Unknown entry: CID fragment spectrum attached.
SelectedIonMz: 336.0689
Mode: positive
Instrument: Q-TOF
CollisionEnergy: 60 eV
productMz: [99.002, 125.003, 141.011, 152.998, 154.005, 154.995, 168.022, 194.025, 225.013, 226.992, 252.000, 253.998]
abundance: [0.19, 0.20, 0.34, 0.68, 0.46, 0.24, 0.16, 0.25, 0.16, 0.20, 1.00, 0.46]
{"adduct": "[M+H]+", "formula": "C14H14ClN5OS", "smiles": "COc1ccc(Cl)cc1-c1nnc(SCCn2cccn2)[nH]1"}
